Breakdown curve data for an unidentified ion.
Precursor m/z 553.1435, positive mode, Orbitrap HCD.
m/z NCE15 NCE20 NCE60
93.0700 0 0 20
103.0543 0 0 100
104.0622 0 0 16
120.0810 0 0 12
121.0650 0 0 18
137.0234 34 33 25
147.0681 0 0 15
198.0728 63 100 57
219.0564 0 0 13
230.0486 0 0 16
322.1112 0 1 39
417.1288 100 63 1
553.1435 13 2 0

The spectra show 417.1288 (C21H20ClF2N4O+) as the strongest signal at low energy, with 103.0543 (C8H7+) taking its place at high energy.
Which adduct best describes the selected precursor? [M+H]+. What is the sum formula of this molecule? C28H23ClF2N4O4. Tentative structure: Cc1cnc(Cl)nc1-c1ccc(N(Cc2ccc(CNC(=O)C(F)F)cc2)C(=O)c2ccc(O)cc2O)cc1.
